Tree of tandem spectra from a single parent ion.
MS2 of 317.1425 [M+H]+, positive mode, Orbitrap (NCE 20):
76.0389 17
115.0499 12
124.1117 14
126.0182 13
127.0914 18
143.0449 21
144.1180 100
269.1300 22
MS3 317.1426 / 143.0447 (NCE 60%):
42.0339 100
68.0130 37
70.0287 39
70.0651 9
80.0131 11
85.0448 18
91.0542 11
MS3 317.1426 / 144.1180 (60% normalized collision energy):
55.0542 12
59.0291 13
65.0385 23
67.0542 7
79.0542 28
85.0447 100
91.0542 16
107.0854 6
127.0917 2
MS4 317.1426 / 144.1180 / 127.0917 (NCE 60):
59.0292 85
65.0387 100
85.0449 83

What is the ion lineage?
C13H19F2N4O3+, minus C5H4FN3O3 gives C8H15FN+, minus H3N gives C8H12F+
formula: C13H18F2N4O3
smiles: CC(NC(=O)c1cn(CC(=O)O)nn1)C1CCC(F)(F)CC1
